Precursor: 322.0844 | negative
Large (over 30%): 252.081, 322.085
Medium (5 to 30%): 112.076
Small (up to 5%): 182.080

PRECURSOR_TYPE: [M-H]-. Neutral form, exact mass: 323.0915. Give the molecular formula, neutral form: C12H16F3N3O2S. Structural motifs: alcohol, urea, piperidine, thiazole, trifluoromethyl. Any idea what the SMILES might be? Cc1cnc(NC(=O)N2CCC(C(O)C(F)(F)F)CC2)s1. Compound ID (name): N-(5-methyl-1,3-thiazol-2-yl)-4-(2,2,2-trifluoro-1-hydroxyethyl)piperidine-1-carboxamide. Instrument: Bruker timsTOF Pro 2. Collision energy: 20 eV. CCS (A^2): 170.9.
